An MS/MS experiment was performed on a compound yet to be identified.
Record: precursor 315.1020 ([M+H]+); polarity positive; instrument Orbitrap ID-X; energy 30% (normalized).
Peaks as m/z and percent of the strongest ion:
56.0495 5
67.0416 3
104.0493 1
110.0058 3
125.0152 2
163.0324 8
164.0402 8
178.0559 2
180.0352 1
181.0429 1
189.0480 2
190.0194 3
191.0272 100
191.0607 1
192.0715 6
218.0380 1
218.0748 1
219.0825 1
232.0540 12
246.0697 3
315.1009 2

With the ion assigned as [M+H]+, the free molecule has mass 315.1020 - 1.0073 = 314.0947.
Mass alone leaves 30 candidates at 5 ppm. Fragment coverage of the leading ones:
C13H16ClFN4O2 +0.5 ppm, 91%
C14H14N6OS -0.8 ppm, 99%
C8H13F3N6O4 -1.0 ppm, 85%
C13H18N2O5S +3.4 ppm, 86%
C11H15FN6O2S -4.5 ppm, 98%
Top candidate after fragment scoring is C14H14N6OS at -0.8 ppm with RDBE 11.
Fragment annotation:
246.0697 C12H12N3OS+, loss of C2H3N3
232.0540 C11H10N3OS+, loss of C3H5N3
191.0272 C9H7N2OS+, loss of C5H8N4
164.0402 C8H8N2S+, loss of C6H7N4O
163.0324 C8H7N2S+, loss of C6H8N4O
56.0495 C3H6N+, loss of C11H9N5OS
Explained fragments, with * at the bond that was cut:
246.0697 *C1CN(C(=O)c2sc(-n3cccc3)nc2C)C1
191.0272 *C(=O)c1sc(-n2cccc2)nc1C
164.0402 *c1sc(-n2cccc2)nc1C
163.0324 *c1sc(-n2cccc2)nc1C
The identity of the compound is Cc1nc(-n2cccc2)sc1C(=O)N1CC(n2ccnn2)C1, formula C14H14N6OS.
